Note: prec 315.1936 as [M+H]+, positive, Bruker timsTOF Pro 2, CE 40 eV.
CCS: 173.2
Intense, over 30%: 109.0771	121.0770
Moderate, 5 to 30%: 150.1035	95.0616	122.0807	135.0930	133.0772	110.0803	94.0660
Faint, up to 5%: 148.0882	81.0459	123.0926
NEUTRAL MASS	314.1855
FRAGMENTS	150.1035 C8H12N3+; 121.0770 C7H9N2+; 109.0771 C6H9N2+
FORMULA	C16H22N6O
GROUPS	amide, primary amine, pyrrolidine, imidazole, pyrazole
SMILES	C1C(c2cncn2C)C(N)CN1C(=O)Cn1cc(C2CC2)cn1
